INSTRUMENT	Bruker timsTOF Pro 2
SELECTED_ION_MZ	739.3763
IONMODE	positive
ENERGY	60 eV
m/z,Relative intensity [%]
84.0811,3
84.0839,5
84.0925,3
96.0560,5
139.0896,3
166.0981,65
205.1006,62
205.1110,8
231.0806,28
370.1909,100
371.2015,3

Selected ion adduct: [2M+H]+. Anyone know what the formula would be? C16H27N5O3S. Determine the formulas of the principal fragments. 370.1909 C16H28N5O3S+, 205.1006 C8H17N2O2S+, 166.0981 C8H12N3O+, 96.0560 C4H6N3+, 84.0811 C5H10N+. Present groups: sulfonamide; urea; piperidine; pyrazole. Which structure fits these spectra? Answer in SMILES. CC(C)c1nn(C)cc1NC(=O)N1CCCC(N2CCCS2(=O)=O)C1. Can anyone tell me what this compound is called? 3-(1,1-dioxo-1lambda6,2-thiazolidin-2-yl)-N-[1-methyl-3-(propan-2-yl)-1H-pyrazol-4-yl]piperidine-1-carboxamide.
